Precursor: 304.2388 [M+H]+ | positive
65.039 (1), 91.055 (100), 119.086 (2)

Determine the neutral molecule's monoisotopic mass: 303.2311. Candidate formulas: C18H29N3O (+1.5 ppm), C15H30FN3O2 (-2.2 ppm), C17H34ClNO (-4.5 ppm); 6 CHNOPSFCl formulas within 10 ppm. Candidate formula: C18H29N3O. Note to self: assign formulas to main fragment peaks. 91.055 C7H7+. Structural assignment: c1ccccc1C(CC)C(=O)NCC(C)N1CCN(C)CC1. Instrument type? Bruker timsTOF Pro 2. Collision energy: 60 eV. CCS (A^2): 176.0.
